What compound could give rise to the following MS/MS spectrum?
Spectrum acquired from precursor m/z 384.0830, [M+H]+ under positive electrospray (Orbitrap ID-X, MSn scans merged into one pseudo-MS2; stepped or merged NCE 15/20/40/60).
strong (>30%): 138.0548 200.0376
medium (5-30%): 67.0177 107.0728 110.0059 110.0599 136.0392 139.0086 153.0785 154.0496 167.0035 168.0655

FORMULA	C16H15F2N3O4S
SMILES	COc1ccnc(C[S+]([O-])c2nc3ccc(OC(F)F)cc3[nH]2)c1OC
NAME	pantoprazole
